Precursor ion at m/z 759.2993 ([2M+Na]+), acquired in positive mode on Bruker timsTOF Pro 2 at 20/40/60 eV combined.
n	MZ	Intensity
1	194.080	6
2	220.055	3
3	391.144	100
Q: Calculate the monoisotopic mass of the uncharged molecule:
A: 368.1548
Q: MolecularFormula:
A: C18H22F2N2O4
Q: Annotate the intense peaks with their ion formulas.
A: 194.080 C8H13NNaO3+
Q: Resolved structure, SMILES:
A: CC(=O)N1CCC(C(=O)N(CCC(=O)O)Cc2cccc(F)c2F)CC1
